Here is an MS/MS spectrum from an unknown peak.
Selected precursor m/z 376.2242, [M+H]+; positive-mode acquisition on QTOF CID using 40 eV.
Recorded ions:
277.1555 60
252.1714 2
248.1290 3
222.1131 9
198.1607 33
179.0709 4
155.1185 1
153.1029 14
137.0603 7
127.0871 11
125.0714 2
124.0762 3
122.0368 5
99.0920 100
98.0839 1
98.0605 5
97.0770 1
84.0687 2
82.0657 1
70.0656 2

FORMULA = C20H29N3O4
SMILES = COc1ccccc1OCCC(=O)N1CCN(CC(=O)N2CCCC2)CC1
